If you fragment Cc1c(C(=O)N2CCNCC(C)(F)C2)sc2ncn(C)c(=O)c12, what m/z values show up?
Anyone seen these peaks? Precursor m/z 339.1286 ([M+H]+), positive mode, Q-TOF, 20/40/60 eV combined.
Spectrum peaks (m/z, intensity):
```
339.129|0.03,
319.123|0.18,
250.066|0.25,
207.023|1.00,
179.028|0.13,
138.001|0.07,
110.006|0.02
```
